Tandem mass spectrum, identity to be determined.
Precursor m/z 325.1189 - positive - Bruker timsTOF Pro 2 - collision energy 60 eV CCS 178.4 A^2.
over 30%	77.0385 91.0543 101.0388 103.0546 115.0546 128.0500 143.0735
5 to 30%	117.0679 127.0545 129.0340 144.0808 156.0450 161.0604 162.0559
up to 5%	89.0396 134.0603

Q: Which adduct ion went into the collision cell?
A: [M+H]+
Q: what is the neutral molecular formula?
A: C18H16N2O4
Q: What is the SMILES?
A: c1(Cn2cccc(C)c2=O)coc(-c2ccc(C(=O)OC)cc2)n1
